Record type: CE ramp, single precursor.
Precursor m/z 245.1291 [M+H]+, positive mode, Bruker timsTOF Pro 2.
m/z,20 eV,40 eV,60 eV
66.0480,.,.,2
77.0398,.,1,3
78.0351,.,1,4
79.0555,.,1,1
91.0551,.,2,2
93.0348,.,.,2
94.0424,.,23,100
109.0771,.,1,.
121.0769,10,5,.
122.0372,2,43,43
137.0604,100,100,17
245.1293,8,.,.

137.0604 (C8H9O2+) rules the low-energy spectrum, and 94.0424 (C6H6O+) rules the high-energy one.
Fragments: 137.0604 C8H9O2+, 122.0372 C7H6O2+, 94.0424 C6H6O+
Formula: C14H16N2O2
Smiles: COc1ccc(CN(C)c2ccccn2)cc1O
